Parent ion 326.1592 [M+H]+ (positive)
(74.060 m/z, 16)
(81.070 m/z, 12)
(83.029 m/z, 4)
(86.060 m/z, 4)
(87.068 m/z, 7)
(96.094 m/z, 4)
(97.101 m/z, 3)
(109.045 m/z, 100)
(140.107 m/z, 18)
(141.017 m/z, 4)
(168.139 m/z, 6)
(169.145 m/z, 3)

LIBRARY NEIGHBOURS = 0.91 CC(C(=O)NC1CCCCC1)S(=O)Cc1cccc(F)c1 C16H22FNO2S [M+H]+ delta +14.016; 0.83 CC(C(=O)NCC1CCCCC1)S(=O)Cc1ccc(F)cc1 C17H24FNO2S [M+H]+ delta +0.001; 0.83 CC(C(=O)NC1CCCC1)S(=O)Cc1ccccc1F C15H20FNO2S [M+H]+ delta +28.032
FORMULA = C17H24FNO2S
FRAGMENTS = 168.139 C10H18NO+, 141.017 C7H6FS+, 140.107 C8H14NO+, 109.045 C7H6F+, 96.094 C7H12+, 87.068 C4H9NO+, 81.070 C6H9+, 74.060 C3H8NO+
GROUPS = amide; benzene ring; aryl fluoride
SMILES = CC(C(=O)NCC1CCCCC1)S(=O)Cc1ccccc1F
NAME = N-(cyclohexylmethyl)-2-[(2-fluorophenyl)methanesulfinyl]propanamide
INSTRUMENT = Bruker timsTOF Pro 2
COLLISION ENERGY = 40 eV
CCS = 175.9
